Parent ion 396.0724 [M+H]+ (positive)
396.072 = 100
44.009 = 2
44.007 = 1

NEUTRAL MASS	395.0650
CANDIDATE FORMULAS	C21H17NO3S2 (+0.3 ppm), C9H15ClF4N7O2P (+0.4 ppm), C12H18ClN5O6S (-3.8 ppm); 91 CHNOPSFCl formulas within 5 ppm
FORMULA	C21H17NO3S2
INSTRUMENT	Orbitrap ID-X
COLLISION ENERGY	NCE 20
